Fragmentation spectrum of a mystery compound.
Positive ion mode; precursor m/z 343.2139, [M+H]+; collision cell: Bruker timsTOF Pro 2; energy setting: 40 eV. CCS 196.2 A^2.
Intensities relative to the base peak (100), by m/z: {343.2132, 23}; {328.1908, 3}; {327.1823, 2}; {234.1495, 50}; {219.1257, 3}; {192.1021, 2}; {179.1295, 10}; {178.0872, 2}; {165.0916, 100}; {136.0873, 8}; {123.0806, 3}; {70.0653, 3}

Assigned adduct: [M+H]+. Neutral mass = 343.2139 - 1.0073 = 342.2066 Da.
Taking C19H26N4O2 from the 32 candidates at 10 ppm (+3.1 ppm error, RDBE 9).
Fragment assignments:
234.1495 C14H20NO2+, loss of C5H7N3
179.1295 C9H15N4+, loss of C10H12O2
165.0916 C10H13O2+, loss of C9H14N4
136.0873 C7H10N3+, loss of C12H17NO2
70.0653 C4H8N+, loss of C15H19N3O2
Give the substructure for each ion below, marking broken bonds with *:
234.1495 *CCN(CC*)C(=O)c1cc(C(C)(C)C)oc1C
179.1295 *N1CCN(c2ccnc(C)n2)CC1
165.0916 *C(=O)c1cc(C(C)(C)C)oc1C
So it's Cc1nccc(N2CCN(C(=O)c3cc(C(C)(C)C)oc3C)CC2)n1, which fits C19H26N4O2.
